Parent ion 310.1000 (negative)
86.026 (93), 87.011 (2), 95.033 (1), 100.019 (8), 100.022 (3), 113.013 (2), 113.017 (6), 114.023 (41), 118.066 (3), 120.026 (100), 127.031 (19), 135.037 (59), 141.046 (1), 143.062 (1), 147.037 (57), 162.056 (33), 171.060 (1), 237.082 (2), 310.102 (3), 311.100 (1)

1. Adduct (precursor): [M-H]-
2. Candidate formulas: C17H14FN3O2 (+0.9 ppm), C11H20Cl2FN5 (-2.3 ppm), C9H21N5O3S2 (-4.2 ppm), C12H20F2NO4P (-8.1 ppm), C14H18FN3O2S (-10.0 ppm); 39 CHNOPSFCl formulas within 10 ppm
3. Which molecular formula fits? C17H14FN3O2
4. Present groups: aniline nitrogen; nitrile; carbamate; benzene ring; aryl fluoride
5. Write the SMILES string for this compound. N#Cc1c(F)cccc1NCc1cccc(N2CCOC2=O)c1
6. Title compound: 2-fluoro-6-({[3-(2-oxo-1,3-oxazolidin-3-yl)phenyl]methyl}amino)benzonitrile
7. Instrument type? Bruker timsTOF Pro 2
8. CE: 40 eV
9. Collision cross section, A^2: 170.9
